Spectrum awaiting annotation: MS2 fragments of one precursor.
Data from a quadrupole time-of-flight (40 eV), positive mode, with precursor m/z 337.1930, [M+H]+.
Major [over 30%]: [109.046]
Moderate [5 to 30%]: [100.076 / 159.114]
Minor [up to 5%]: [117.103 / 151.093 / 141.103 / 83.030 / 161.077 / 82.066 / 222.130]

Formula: C18H25FN2O3
Identify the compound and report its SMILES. CC(=O)NCC1CN(C(=O)C(C)CCc2ccccc2F)CCO1
